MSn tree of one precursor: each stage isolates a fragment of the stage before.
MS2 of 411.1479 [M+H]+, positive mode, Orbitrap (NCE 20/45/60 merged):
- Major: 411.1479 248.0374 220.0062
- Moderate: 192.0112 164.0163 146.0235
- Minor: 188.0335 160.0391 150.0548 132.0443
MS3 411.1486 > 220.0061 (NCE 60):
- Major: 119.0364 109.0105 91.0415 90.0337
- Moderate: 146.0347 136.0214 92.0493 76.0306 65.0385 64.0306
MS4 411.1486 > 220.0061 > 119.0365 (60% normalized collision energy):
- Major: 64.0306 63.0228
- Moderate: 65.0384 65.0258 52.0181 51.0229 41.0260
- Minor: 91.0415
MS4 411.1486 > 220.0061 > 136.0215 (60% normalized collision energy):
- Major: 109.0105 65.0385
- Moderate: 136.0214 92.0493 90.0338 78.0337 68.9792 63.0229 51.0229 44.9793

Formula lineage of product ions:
C21H23N4O3S+ -(C11H17N3)-> C10H6NO3S+ -(C3HO2S)-> C7H5NO+
Neutral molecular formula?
C21H22N4O3S
Can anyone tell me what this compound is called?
N-{3-[4-(PYRIDIN-2-YL)PIPERAZINE-1-CARBONYL]PHENYL}-5,6-DIHYDRO-1,4-OXATHIINE-2-CARBOXAMIDE
Canonical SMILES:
C1(C(=O)Nc2cccc(C(=O)N3CCN(c4ccccn4)CC3)c2)=CSCCO1
